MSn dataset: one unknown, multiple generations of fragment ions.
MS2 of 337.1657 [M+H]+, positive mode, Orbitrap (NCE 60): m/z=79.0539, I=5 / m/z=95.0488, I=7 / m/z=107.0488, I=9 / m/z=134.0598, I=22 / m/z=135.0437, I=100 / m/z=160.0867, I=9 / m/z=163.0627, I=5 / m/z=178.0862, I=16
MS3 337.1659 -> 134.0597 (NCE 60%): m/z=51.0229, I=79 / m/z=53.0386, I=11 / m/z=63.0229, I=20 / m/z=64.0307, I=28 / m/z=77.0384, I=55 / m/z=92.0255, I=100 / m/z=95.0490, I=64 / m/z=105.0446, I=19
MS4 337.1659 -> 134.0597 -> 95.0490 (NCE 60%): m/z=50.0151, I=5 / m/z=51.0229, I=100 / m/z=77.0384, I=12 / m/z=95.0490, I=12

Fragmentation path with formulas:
C19H21N4O2+ -(C11H13N3O)-> C8H8NO+ -(C2HN)-> C6H7O+
Q: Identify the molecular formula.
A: C19H20N4O2
Q: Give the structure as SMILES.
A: O=C(NCCn1nc(-c2cccnc2)cc1C)c1ccccc1OC
